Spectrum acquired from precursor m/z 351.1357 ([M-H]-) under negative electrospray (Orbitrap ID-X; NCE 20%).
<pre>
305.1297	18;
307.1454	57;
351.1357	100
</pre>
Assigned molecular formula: C20H20N2O4. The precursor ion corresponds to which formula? C20H19N2O4-. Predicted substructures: carboxylic acid; amide; benzene ring; piperidine. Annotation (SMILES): O=C(O)c1cccc(C(=O)Nc2cccc(C(=O)N3CCCCC3)c2)c1.
